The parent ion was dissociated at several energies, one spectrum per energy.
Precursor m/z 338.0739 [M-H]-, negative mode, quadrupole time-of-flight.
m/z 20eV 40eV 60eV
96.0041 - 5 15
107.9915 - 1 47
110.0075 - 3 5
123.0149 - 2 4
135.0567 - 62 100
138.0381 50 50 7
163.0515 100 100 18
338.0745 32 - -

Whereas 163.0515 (C8H7N2O2-) is the most intense fragment under gentle conditions, 135.0567 (C7H7N2O-) prevails under harsh ones.
Formula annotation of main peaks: 163.0515 C8H7N2O2-; 138.0381 C7H8NS-; 135.0567 C7H7N2O-; 107.9915 C5H2NS-; 96.0041 C5H4S-. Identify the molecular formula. C15H18ClN3O2S. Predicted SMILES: CCN(Cc1ccc(Cl)s1)C(=O)Cc1c(C)nc(C)[nH]c1=O.
